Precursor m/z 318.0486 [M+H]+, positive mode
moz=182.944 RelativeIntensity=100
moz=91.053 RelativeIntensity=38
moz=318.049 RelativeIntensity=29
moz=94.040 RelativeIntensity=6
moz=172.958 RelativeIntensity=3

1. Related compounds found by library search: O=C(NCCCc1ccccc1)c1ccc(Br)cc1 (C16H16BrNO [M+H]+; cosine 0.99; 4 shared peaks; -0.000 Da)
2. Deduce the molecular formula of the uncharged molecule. C16H16BrNO
3. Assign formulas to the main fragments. 182.944 C7H4BrO+; 91.053 C7H7+
4. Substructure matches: amide; benzene ring; aryl bromide
5. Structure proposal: O=C(NCCCc1ccccc1)c1ccccc1Br
6. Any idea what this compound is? 2-bromo-N-(3-phenylpropyl)benzamide
7. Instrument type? Orbitrap ID-X
8. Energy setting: stepped or merged NCE 20/30/60
